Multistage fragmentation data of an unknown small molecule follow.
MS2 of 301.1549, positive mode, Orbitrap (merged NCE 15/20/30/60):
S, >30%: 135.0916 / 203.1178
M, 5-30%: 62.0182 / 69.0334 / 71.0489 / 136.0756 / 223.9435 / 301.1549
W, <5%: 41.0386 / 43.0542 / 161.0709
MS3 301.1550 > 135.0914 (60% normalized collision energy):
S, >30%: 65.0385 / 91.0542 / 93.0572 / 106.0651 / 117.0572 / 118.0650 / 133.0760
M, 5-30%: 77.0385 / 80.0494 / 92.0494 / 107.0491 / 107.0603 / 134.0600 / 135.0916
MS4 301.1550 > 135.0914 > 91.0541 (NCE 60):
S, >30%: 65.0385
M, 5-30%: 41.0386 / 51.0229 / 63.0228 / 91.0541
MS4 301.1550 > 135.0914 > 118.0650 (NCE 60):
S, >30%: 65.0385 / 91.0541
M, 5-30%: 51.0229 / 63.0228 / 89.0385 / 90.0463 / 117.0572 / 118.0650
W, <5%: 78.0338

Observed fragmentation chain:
C17H21N2O3+ -(C9H10O3)-> C8H11N2+ -(CH4N2)-> C7H7+
C17H21N2O3+ -(C9H10O3)-> C8H11N2+ -(H3N)-> C8H8N+
Precursor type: [M+H]+
What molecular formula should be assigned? C17H20N2O3
Candidate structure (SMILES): O=C(Nc1ccc2c(c1)N(C(=O)C1CCCO1)CC2)C1CC1
